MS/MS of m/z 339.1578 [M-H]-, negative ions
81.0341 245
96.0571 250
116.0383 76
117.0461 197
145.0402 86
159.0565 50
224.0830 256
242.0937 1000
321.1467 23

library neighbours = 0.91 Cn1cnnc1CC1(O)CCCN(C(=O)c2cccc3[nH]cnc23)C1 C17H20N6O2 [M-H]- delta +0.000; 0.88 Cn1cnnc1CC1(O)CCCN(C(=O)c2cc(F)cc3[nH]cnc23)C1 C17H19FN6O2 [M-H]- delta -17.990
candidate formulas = C17H20N6O2 (+0.9 ppm), C25H21F (+6.9 ppm), C17H22F6 (+7.4 ppm); 48 CHNOPSFCl formulas within 10 ppm
formula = C17H20N6O2
smiles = Cn1cnnc1CC1(O)CCCN(C(=O)c2cccc3cn[nH]c23)C1
instrument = Bruker timsTOF Pro 2
collision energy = 40 eV
ccs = 177.0
